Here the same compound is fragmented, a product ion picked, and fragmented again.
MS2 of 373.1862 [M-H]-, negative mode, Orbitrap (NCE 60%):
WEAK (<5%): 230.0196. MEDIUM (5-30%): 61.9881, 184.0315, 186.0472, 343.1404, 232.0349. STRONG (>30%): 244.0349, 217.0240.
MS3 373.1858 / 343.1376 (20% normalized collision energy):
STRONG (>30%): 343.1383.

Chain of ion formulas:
C20H26FN4S-, minus C2H6 gives C18H20FN4S-
Question: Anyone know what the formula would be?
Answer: C20H27FN4S
Question: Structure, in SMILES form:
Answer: CCN(CC)CCCC(C)Nc1c(C#N)c(SC)nc2ccc(F)cc12
